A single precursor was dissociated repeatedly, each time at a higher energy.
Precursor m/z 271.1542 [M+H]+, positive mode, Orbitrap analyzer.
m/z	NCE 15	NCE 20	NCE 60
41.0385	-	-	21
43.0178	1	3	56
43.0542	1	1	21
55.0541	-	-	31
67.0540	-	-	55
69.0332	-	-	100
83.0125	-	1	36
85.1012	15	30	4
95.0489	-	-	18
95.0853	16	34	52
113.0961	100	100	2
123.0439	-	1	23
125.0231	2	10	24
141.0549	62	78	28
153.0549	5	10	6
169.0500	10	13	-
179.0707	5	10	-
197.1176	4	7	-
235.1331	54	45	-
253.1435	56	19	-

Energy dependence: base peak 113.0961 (C7H13O+) at low CE -> 69.0332 (C4H5O+) at high CE.
From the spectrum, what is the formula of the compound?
C14H22O5
Tentative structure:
Cc1c(O)cc(CC(O)C(C)C(O)C(C)C)oc1=O
